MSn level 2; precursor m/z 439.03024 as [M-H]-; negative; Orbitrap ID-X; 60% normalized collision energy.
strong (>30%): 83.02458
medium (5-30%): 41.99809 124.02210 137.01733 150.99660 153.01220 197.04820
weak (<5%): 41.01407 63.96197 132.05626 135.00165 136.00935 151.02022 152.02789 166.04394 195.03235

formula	C17H17ClN4O4S2
name	N-[(2-CHLOROPHENYL)METHYL]-2-[2-METHYL-5-(5-METHYL-1,2,4-OXADIAZOL-3-YL)THIOPHENE-3-SULFONAMIDO]ACETAMIDE
smiles	Cc1nc(-c2cc(S(=O)(=O)NCC(=O)NCc3ccccc3Cl)c(C)s2)no1
